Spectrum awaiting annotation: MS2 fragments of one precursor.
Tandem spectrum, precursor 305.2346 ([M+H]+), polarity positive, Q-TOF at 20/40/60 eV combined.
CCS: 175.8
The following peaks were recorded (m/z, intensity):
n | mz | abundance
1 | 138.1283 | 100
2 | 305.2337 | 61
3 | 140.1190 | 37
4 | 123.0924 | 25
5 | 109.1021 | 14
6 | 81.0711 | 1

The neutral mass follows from [M+H]+ as 305.2346 - 1.0073 = 304.2273 Da.
Accurate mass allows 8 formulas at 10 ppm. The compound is C17H28N4O (+3.3 ppm, 6 rings plus double bonds).
Product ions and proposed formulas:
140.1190 C7H14N3+, loss of C10H15NO
138.1283 C9H16N+, loss of C8H13N3O
123.0924 C7H11N2+, loss of C10H18N2O
109.1021 C8H13+, loss of C9H16N4O
The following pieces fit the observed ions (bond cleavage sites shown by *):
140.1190 *NCCc1cc(C)n(C)n1
138.1283 *C1NCCC2CCCCC21
123.0924 *CCc1cc(C)n(C)n1
109.1021 *CCC1CCCCC1*
All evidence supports C17H28N4O with the connectivity Cc1cc(CCNC(=O)C2NCCC3CCCCC32)nn1C.
